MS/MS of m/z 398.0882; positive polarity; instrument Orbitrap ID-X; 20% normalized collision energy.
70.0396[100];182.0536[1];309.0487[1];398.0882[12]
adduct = [M+H]+
neutral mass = 397.0805
formula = C18H15ClF3N3O2
fragments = 70.0396 C2H4N3+
smiles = CC(O)(Cn1cncn1)c1ccc(Oc2ccc(Cl)cc2)cc1C(F)(F)F
name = Mefentrifluconazole
